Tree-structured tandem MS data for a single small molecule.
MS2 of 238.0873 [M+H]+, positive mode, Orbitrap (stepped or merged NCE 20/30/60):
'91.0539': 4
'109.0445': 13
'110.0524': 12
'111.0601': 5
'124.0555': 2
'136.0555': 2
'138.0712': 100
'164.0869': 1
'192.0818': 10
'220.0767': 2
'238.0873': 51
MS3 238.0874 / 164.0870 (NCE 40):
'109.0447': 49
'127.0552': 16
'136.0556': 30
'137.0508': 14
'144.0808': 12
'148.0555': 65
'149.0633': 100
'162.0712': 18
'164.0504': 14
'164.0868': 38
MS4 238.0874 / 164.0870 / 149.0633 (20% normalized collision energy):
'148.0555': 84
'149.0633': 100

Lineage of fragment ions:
C12H13FNO3+, minus C2H2O3 gives C10H11FN+, minus CH3 gives C9H8FN+
- Write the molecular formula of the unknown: C12H12FNO3
- Top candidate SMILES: Cc1ccc(N2CC(C(=O)O)CC2=O)cc1F
- Compound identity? 1-(3-fluoro-4-methylphenyl)-5-oxopyrrolidine-3-carboxylic acid
